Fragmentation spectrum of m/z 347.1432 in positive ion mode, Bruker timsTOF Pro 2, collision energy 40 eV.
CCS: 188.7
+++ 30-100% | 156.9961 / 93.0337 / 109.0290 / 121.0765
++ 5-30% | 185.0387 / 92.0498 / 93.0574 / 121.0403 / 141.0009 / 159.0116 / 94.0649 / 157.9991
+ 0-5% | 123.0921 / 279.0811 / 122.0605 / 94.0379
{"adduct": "[M+H]+", "formula": "C18H22N2O3S", "groups": "sulfonamide; benzene ring; pyridine", "name": "4-(cyclopentyloxy)-N-methyl-N-[(pyridin-2-yl)methyl]benzene-1-sulfonamide", "smiles": "c1(OC2CCCC2)ccc(S(=O)(=O)N(C)Cc2ccccn2)cc1"}
